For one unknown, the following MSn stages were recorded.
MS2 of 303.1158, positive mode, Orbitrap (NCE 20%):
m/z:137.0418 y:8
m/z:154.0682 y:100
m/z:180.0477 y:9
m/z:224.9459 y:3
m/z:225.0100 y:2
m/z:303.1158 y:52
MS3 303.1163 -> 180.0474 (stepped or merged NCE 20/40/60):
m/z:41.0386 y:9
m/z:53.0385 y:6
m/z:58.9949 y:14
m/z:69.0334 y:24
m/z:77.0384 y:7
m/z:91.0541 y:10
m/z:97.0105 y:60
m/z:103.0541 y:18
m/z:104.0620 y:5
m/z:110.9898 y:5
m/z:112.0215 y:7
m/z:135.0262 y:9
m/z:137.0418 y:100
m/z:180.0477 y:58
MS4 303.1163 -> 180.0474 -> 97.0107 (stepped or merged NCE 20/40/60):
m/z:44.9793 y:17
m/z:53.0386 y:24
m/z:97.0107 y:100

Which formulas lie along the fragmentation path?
C16H19N2O2S+ -(C7H9NO)-> C9H10NOS+ -(C4H5NO)-> C5H5S+
Q: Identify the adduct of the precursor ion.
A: [M+H]+
Q: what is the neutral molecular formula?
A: C16H18N2O2S
Q: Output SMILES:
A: COc1cccc(NC(=O)N2CCC(c3cccs3)C2)c1
Q: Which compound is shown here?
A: N-(3-methoxyphenyl)-3-(thiophen-2-yl)pyrrolidine-1-carboxamide
